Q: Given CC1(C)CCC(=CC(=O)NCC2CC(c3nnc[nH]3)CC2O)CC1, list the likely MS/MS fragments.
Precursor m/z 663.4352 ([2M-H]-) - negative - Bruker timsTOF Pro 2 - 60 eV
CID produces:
strong (>30%): 331.214
medium (5-30%): 162.067 163.099 164.083 313.204
weak (<5%): 146.072
Ion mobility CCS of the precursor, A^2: 257.3
